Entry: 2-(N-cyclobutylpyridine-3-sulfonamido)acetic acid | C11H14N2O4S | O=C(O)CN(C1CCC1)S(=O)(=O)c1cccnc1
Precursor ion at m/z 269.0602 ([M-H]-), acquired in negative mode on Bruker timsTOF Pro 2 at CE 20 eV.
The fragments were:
+++ (over 30%): 141.9968 | ++ (5 to 30%): 78.0340 211.0544 269.0599
